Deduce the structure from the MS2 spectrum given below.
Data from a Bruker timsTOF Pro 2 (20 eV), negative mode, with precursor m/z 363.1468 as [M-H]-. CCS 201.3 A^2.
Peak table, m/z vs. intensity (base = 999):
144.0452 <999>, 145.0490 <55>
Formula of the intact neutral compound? C20H20N4O3. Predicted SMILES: O=C(NCc1cc(-c2ccccc2)on1)c1ccc(N2CCOCC2)nc1.
